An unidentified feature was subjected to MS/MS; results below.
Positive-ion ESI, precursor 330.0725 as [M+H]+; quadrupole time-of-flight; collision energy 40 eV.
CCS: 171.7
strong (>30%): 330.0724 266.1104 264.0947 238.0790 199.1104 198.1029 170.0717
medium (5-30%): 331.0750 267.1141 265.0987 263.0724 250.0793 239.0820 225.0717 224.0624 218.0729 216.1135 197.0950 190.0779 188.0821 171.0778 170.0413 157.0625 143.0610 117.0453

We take [M+H]+, so the intact neutral weighs 330.0725 - 1.0073 = 329.0652 Da.
Exam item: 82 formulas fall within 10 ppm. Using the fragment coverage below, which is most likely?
C14H17FNO3PS +0.4 ppm, 95%
C13H13F2N3O3S +2.0 ppm, 95%
C11H18F2NO4PS -3.0 ppm, 94%
Coverage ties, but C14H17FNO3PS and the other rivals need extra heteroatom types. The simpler C13H13F2N3O3S is right (+2.0 ppm; RDBE 8).
Product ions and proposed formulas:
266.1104 C13H14F2N3O+, loss of sulfur dioxide (O2S)
264.0947 C13H12F2N3O+, loss of H2O2S
263.0724 C12H13N3O2S+, loss of CHF2O
238.0790 C11H10F2N3O+, loss of C2H4O2S
199.1104 C12H13N3+, loss of CHF2O3S
198.1029 C12H12N3+, loss of CH2F2O3S
170.0717 C10H8N3+, loss of C3H6F2O3S
Everything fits c1(-c2nnc3n2CCS(=O)(=O)CC3)cccc(OC(F)F)c1, a C13H13F2N3O3S molecule.
